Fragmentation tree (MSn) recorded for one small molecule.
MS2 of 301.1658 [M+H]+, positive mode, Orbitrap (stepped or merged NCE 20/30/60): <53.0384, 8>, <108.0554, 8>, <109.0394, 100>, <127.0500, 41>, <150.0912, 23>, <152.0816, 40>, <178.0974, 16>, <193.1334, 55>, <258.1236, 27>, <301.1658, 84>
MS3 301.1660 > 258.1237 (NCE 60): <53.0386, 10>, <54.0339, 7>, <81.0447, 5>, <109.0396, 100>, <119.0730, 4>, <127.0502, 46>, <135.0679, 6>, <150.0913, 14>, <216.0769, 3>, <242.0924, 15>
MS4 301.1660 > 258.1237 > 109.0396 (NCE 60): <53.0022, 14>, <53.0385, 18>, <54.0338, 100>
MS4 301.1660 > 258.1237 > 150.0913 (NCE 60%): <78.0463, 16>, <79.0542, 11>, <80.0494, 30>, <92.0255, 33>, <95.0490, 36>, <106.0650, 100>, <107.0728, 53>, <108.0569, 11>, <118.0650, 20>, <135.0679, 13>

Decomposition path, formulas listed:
C16H21N4O2+ -(C2H5N)-> C14H16N3O2+ -(C9H11NO)-> C5H5N2O+
C16H21N4O2+ -(C2H5N)-> C14H16N3O2+ -(C5H4N2O)-> C9H12NO+
{"formula": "C16H20N4O2", "smiles": "COc1cccc(N2CCN(C(=O)c3[nH]ncc3C)CC2)c1"}
